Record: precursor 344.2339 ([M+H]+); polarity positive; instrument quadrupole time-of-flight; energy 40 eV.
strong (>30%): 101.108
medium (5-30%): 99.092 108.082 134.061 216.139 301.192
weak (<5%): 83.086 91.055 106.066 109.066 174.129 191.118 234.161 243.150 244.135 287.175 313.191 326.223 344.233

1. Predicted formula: C20H29N3O2
2. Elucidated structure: c1cc(CC(=O)N2CCN(C)CC2)cc(NC(=O)CC2CCCC2)c1
